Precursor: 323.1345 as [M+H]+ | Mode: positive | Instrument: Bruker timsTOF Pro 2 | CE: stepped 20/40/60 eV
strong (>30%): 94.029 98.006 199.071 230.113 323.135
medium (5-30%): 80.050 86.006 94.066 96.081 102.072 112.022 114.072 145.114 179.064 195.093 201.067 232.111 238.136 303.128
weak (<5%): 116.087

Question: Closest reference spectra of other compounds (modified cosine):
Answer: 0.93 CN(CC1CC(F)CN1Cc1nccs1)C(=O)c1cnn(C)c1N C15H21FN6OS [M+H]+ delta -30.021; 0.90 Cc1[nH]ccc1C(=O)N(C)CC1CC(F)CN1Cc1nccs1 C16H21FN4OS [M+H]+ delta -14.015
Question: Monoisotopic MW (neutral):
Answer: 322.1264
Question: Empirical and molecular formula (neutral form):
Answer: C15H19FN4OS
Question: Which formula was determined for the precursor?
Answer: C15H20FN4OS+
Question: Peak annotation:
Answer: 230.113 C10H17FN3S+, 199.071 C9H12FN2S+, 94.029 C5H4NO+
Question: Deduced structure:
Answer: C1C(F)CC(CN(C)C(=O)c2cc[nH]c2)N1Cc1nccs1
